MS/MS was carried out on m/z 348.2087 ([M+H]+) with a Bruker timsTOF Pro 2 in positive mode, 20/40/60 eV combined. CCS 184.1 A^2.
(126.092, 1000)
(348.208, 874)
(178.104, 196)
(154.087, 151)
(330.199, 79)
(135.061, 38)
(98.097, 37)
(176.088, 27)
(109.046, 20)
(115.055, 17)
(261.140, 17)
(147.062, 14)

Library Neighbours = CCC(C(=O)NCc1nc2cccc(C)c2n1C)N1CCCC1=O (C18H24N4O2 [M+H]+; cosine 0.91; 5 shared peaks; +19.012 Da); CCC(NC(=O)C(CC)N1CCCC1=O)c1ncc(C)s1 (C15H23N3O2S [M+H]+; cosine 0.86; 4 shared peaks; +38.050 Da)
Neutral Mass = 347.2009
Formula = C19H26FN3O2
Fragments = 330.199 C19H25FN3O+, 178.104 C11H13FN+, 154.087 C8H12NO2+, 135.061 C9H8F+, 126.092 C7H12NO+
Neutral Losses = H2O (water) to 330.199
Smiles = CCC(C(=O)NC1CCN(C)C1c1ccc(F)cc1)N1CCCC1=O
